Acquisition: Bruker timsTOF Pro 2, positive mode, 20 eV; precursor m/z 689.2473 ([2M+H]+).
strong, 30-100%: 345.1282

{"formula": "C18H20N2O3S"}
